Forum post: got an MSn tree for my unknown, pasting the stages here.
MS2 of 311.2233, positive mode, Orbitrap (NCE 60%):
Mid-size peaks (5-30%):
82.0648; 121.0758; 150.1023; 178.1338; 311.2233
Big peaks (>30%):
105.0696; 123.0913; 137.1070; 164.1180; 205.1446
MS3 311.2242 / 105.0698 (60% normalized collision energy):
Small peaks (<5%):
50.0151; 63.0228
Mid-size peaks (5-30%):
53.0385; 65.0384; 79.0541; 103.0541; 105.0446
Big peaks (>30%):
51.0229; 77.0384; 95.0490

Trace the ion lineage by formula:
C19H27N4+, minus C11H18N4 gives C8H9+
adduct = [M+H]+
formula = C19H26N4
smiles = Cc1nc(C)c(C)c(N2CCN(CCc3ccccc3)CC2)n1
